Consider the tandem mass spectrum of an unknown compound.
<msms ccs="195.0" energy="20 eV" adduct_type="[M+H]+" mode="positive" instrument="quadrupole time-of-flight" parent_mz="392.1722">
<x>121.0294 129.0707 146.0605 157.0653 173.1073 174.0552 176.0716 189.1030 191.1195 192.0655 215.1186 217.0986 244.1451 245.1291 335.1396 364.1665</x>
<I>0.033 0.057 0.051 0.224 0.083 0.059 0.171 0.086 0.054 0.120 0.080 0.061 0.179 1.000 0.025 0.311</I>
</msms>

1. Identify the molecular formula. C21H21N5O3
2. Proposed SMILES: NC(=O)Cc1cccc2c1CCN(C(=O)CCn1nnc3ccccc3c1=O)C2
